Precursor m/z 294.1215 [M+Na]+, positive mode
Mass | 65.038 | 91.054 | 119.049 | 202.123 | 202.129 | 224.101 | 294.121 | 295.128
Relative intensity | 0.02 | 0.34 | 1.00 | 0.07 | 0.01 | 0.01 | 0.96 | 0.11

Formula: C15H17N3O2
Fragments: 202.123 C13H16NO+, 119.049 C8H7O+, 91.054 C7H7+
Rdbe: 9
Smiles: Cc1ccc(C(=O)N2CCCCC2c2ncon2)cc1
Instrument: Bruker timsTOF Pro 2
Collision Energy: stepped 20/40/60 eV
Ccs: 173.0
